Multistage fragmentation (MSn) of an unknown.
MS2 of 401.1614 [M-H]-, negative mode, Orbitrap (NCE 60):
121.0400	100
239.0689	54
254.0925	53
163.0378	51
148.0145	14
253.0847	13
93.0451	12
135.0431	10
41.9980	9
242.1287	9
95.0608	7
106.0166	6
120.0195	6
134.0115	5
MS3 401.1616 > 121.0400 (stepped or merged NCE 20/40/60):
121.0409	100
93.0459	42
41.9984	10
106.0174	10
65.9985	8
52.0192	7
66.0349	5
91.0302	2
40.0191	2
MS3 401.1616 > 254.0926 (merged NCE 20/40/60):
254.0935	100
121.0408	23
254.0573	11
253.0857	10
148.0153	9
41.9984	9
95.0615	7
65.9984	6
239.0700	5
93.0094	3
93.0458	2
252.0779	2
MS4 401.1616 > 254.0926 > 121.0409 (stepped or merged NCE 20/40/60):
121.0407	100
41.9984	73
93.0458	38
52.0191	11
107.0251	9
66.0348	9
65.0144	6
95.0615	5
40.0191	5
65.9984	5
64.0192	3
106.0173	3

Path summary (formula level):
C23H21N4O3- -(C9H9NO)-> C14H12N3O2-
Q: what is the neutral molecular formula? C23H22N4O3
What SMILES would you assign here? CC(NC(=O)c1cn(C)c2c(=O)n(Cc3ccccc3)c(=O)[nH]c12)c1ccccc1
